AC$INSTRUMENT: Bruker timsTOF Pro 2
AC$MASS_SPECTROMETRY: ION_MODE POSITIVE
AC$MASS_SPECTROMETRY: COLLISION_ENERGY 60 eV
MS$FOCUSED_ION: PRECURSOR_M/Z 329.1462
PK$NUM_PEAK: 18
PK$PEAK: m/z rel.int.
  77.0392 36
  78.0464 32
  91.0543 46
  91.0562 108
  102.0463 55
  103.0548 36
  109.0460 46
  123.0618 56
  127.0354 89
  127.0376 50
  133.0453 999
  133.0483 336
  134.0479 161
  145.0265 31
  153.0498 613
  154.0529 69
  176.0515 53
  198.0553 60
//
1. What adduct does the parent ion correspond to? [M+H-NH3]+
2. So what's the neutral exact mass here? 345.1664
3. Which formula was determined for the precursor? C16H20F3N2O2+
4. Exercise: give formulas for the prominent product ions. 153.0498 C9H7F2+; 133.0453 C9H6F+; 127.0354 C7H5F2+; 102.0463 C8H6+; 91.0543 C7H7+
5. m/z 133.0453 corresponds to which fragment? C9H6F+
6. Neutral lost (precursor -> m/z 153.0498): C7H13FN2O2
7. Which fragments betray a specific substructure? 91.0543 = benzyl/tropylium
8. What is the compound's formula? C16H22F3N3O2
9. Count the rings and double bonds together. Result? 6
10. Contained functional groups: amide; urea; benzene ring; trifluoromethyl
11. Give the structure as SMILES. C(=O)(NCCc1ccc(C(F)(F)F)cc1)C(CC(C)C)NC(N)=O
